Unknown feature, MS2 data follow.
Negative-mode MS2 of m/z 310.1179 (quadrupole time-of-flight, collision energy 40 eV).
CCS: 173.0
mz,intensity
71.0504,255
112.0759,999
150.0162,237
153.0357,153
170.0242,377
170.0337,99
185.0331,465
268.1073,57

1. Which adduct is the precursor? [M-H]-
2. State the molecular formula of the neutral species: C15H16F3N3O
3. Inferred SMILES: CC(=O)NC1CCN(c2ccc(C#N)c(C(F)(F)F)c2)CC1
4. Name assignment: N-{1-[4-cyano-3-(trifluoromethyl)phenyl]piperidin-4-yl}acetamide
